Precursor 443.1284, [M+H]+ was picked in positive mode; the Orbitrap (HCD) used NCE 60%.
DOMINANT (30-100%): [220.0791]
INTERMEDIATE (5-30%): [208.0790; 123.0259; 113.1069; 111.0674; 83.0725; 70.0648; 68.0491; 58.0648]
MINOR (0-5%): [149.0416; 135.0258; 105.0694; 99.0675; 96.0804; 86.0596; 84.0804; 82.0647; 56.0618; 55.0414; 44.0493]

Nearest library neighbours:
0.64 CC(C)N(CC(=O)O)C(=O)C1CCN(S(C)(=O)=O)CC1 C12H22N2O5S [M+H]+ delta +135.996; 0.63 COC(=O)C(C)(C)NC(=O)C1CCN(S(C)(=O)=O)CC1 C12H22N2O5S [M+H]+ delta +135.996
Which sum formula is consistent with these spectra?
C22H23ClN4O2S
Fragment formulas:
220.0791 C12H14NOS+, 208.0790 C11H14NOS+, 123.0259 C7H7S+, 113.1069 C6H13N2+, 83.0725 C5H9N+, 70.0648 C4H8N+, 68.0491 C4H6N+, 58.0648 C3H8N+
Please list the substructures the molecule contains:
amide, tertiary amine, thioether, benzene ring, aryl chloride
Identify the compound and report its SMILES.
O=C(CSc1ccccc1)N1CCCN(Cc2nc(-c3ccc(Cl)cc3)no2)CC1
Give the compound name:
1-(4-{[3-(4-CHLOROPHENYL)-1,2,4-OXADIAZOL-5-YL]METHYL}-1,4-DIAZEPAN-1-YL)-2-(PHENYLSULFANYL)ETHAN-1-ONE
